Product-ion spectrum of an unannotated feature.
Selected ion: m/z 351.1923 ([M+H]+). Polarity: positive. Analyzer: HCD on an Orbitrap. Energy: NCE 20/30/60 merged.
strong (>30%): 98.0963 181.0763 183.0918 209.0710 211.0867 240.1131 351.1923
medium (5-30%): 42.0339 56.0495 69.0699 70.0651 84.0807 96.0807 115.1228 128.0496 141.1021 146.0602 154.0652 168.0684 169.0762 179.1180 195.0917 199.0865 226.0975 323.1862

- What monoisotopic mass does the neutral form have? 350.1855
- Precursor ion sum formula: C19H23N6O+
- Label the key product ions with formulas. 141.1021 C7H13N2O+; 115.1228 C6H15N2+; 98.0963 C6H12N+; 96.0807 C6H10N+; 84.0807 C5H10N+; 70.0651 C4H8N+; 56.0495 C3H6N+; 42.0339 C2H4N+
- Identify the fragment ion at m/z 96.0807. C6H10N+
- m/z 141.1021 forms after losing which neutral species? C12H10N4
- Which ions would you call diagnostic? 70.0651 = pyrrolinium (proline/pyrrolidine immonium)
- What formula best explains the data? C19H22N6O
- how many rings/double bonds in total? 12
- Groups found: amide; primary amine; benzene ring; pyridine; pyrrolidine
- Candidate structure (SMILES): CC1(CN)CCN(C(=O)c2nnn(-c3ccc4ncccc4c3)c2C)C1
